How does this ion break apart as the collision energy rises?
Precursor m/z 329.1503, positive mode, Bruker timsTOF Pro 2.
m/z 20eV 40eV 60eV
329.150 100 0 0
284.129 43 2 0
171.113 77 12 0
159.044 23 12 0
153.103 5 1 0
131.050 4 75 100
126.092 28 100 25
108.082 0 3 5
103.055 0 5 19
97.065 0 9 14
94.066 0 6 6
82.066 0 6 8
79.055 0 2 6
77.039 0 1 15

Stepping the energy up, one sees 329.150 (C18H21N2O4+) lose its lead to 131.050 (C9H7O+).
Question: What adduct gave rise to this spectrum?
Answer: [M+H]+
Question: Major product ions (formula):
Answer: 284.129 C17H18NO3+, 171.113 C8H15N2O2+, 159.044 C10H7O2+, 131.050 C9H7O+, 126.092 C7H12NO+, 103.055 C8H7+, 97.065 C6H9O+, 77.039 C6H5+
Question: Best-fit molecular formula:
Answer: C18H20N2O4
Question: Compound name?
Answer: (3aR,7aR)-2-[2-(1-benzofuran-2-yl)acetyl]-octahydropyrano[3,4-c]pyrrole-7a-carboxamide
Question: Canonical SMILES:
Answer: NC(=O)C12CCOCC1CN(C(=O)Cc1cc3ccccc3o1)C2
